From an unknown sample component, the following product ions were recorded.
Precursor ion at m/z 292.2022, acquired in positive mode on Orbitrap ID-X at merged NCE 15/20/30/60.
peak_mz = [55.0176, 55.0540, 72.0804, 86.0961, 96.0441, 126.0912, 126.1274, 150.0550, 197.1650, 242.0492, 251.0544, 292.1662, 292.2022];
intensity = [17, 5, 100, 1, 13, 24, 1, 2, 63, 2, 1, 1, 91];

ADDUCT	[M+H]+
FORMULA	C16H25N3O2
SMILES	CC(C)(CNC(=O)CCn1ccccc1=O)N1CCCC1
